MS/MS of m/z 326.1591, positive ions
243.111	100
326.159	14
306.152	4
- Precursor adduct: [M+H]+
- Monoisotopic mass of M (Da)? 325.1514
- Which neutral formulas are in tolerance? C15H18F3N5 (+1.2 ppm), C14H25F2NO3S (-1.5 ppm), C14H22F3NO4 (+5.3 ppm), C10H21F2N7OS (+6.7 ppm); 30 CHNOPSFCl formulas within 10 ppm
- Which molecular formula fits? C15H18F3N5
- Molecular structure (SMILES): Cn1cnnc1CN1CCN(c2ccc(C(F)(F)F)cc2)CC1
- Instrument: Bruker timsTOF Pro 2
- CE: 20 eV
- CCS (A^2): 170.9
